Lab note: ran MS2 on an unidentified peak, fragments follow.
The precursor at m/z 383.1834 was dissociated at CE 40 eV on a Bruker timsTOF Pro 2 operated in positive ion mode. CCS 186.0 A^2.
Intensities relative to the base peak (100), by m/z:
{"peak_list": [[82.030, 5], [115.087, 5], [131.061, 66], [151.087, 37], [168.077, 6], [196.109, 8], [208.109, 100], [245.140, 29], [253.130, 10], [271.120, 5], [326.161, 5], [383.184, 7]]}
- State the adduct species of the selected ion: [M+H]+
- Which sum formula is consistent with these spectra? C19H22N6O3
- What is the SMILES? Cn1c(N2CCC(NC(=O)Cn3ncc4ccccc43)C2)cc(=O)n(C)c1=O
